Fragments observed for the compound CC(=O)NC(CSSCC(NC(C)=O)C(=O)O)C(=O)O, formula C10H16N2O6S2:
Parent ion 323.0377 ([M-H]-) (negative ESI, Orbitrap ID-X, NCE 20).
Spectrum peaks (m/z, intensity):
128.0352: 100
162.0230: 96
193.9948: 49
116.0175: 39
323.0365: 13
84.0455: 6
64.9524: 2
